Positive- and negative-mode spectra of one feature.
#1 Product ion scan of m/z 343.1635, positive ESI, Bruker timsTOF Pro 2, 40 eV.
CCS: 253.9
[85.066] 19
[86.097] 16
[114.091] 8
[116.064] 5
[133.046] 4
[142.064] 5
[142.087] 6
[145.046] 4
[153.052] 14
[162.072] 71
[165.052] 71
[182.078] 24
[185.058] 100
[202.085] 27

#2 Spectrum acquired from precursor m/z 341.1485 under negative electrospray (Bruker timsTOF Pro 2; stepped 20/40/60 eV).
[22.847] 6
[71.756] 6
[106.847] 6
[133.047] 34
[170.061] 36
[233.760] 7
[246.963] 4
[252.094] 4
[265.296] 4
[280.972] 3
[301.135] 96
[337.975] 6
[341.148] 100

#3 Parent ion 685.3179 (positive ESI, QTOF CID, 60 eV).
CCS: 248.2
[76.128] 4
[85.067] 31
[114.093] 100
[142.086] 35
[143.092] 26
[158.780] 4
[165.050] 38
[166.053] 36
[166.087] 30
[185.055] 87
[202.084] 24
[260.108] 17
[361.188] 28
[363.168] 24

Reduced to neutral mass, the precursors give 342.1562 from 343.1635 as [M+H]+; 342.1558 from 341.1485 as [M-H]-; 342.1553 from 685.3179 as [2M+H]+.
Q: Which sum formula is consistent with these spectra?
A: C17H21F3N2O2
Q: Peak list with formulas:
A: from the [2M+H]+ precursor, 202.084 C10H11F3N+; 165.050 C10H7F2+; 142.086 C7H12NO2+; 114.093 C6H12NO+
Q: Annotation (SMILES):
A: CCC(C)C(=O)NCC(=O)NC1CC1c1ccccc1C(F)(F)F
